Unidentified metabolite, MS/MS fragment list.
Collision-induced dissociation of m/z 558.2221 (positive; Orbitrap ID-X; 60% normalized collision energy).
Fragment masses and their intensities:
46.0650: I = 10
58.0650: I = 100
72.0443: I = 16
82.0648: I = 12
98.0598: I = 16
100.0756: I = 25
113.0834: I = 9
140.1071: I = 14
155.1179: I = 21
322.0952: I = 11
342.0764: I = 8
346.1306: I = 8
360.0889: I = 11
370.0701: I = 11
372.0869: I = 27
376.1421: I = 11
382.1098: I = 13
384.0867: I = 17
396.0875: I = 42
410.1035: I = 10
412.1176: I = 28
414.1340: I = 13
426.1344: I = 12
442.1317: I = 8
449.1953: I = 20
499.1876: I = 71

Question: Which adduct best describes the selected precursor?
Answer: [M+H]+
Question: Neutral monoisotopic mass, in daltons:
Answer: 557.2153
Question: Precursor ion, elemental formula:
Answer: C26H33ClN7O5+
Question: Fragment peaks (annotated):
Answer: 499.1876 C24H28ClN6O4+; 155.1179 C8H15N2O+; 140.1071 C8H14NO+; 100.0756 C5H10NO+; 98.0598 C5H8NO+; 82.0648 C5H8N+; 72.0443 C3H6NO+; 58.0650 C3H8N+
Question: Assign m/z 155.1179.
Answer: C8H15N2O+
Question: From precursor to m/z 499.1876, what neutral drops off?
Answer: C2H5NO
Question: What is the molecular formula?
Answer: C26H32ClN7O5
Question: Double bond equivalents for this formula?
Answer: 14
Question: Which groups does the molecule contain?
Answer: amide, methoxy, aniline nitrogen, benzene ring, pyridine, piperidine, pyrimidine
Question: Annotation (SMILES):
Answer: c12c(OC)cc(Nc3nc(N4CCC(C(=O)N(C)C)CC4)ncc3Cl)cc1cc(OCC(=O)NC)c(=O)n2C
